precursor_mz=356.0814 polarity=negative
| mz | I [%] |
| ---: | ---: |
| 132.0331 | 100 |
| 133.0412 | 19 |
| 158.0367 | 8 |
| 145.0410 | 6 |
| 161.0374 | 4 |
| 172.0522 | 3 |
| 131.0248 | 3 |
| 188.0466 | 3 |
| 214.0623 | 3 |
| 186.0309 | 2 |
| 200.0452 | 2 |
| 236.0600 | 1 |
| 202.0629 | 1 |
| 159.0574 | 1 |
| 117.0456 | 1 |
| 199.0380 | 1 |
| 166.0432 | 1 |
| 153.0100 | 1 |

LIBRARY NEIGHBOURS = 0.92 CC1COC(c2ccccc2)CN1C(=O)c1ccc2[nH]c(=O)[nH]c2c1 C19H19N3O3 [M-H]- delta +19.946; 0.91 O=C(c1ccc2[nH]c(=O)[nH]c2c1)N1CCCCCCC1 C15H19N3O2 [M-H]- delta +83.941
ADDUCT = [M-H]-
NEUTRAL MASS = 357.0880
FORMULA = C18H16ClN3O3
GROUPS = amide, benzene ring, morpholine, imidazole, aryl chloride
SMILES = O=C(c1ccc2[nH]c(=O)[nH]c2c1)N1CCOC(c2ccc(Cl)cc2)C1
INSTRUMENT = Bruker timsTOF Pro 2
COLLISION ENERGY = 60 eV
CCS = 191.7
